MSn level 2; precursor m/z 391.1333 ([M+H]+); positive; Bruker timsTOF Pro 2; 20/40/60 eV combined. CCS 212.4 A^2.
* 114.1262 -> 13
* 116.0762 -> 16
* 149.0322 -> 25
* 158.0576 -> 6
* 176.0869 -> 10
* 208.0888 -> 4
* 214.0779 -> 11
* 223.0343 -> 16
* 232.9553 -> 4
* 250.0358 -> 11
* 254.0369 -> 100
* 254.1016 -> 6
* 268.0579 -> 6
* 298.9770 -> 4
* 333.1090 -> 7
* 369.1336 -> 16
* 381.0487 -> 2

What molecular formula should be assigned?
C19H20ClFN4O2
Peak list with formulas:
176.0869 C11H11FN+
Ring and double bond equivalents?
11
Chemical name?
2-(2-chloro-4-fluorophenyl)-4-{[3-(1,5-dimethyl-1H-pyrazol-4-yl)-1,2-oxazol-5-yl]methyl}morpholine
What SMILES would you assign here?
Cc1c(-c2cc(CN3CCOC(c4ccc(F)cc4Cl)C3)on2)cnn1C
